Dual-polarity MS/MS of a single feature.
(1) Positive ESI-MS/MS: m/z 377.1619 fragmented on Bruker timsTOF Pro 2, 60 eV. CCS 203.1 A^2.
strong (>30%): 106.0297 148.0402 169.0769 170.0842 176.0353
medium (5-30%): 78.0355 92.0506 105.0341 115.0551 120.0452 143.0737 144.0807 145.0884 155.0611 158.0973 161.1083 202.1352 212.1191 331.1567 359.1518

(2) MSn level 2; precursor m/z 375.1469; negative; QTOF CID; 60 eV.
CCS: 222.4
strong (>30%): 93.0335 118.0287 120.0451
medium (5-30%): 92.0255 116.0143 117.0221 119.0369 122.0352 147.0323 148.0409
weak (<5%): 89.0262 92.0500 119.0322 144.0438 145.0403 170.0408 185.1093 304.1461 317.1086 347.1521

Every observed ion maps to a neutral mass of 376.1546 from 377.1619 as [M+H]+; 376.1542 from 375.1469 as [M-H]-.
- Which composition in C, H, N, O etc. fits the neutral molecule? C21H20N4O3
- Product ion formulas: from the [M-H]- precursor, 122.0352 C5H4N3O-, 120.0451 C7H6NO-, 118.0287 C7H4NO-, 116.0143 C7H2NO-, 93.0335 C6H5O-
- What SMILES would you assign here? c1(-n2nc(NC(=O)c3ccc4c(c3)OCC(=O)N4)cc2C)cc(C)cc(C)c1
